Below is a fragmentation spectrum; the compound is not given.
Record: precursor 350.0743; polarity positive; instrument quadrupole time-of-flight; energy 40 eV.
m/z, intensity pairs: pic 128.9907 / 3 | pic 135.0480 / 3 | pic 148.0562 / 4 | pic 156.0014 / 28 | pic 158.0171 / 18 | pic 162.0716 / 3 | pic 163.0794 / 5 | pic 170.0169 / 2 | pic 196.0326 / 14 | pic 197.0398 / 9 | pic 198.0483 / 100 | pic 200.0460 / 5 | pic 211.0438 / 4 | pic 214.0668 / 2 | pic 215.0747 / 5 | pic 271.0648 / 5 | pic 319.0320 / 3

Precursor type [M+H]+; M(neutral) = 350.0743 - 1.0073 = 349.0670 Da.
Elemental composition C13H17ClFN3O3S (+2.0 ppm, RDBE 6), picked from 108 formulas within 10 ppm.
Annotated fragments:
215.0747 C10H13ClFN2+, loss of C3H5NO3S
198.0483 C10H10ClFN+, loss of C3H8N2O3S
196.0326 C10H8ClFN+, loss of C3H10N2O3S
158.0171 C7H6ClFN+, loss of C6H12N2O3S
156.0014 C7H4ClFN+, loss of C6H14N2O3S
These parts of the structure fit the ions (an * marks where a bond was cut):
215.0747 *NC1CCN(c2ccc(F)c(Cl)c2)C1
198.0483 *C1CCN(c2ccc(F)c(Cl)c2)C1
196.0326 *C1CCN(c2ccc(F)c(Cl)c2)C1
Confirmed: O=S(=O)(CC(=O)NC1CCN(c2ccc(F)c(Cl)c2)C1)NC (C13H17ClFN3O3S).
